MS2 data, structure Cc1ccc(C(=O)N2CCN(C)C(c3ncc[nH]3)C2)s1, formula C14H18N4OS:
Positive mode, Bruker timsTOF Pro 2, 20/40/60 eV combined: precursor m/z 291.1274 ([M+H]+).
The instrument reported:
<pre>
97.0113; 0.05 (C5H5S+)
97.0767; 0.10 (C5H9N2+)
98.0844; 0.08 (C5H10N2+)
125.0062; 1.00 (C6H5OS+)
193.0802; 0.03 (C10H13N2S+)
223.0916; 0.97 (C11H15N2OS+)
291.1287; 0.18 (C14H19N4OS+)
</pre>
